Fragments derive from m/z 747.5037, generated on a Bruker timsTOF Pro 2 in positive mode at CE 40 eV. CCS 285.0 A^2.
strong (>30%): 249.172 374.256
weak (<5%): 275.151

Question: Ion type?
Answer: [2M+H]+
Question: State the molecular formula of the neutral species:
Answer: C20H31N5O2
Question: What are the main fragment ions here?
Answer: 374.256 C20H32N5O2+; 275.151 C14H19N4O2+; 249.172 C13H21N4O+
Question: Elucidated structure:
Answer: C1c2[nH]ncc2CCC1C(=O)N1CCC(NC(=O)NC2CCCCC2)CC1
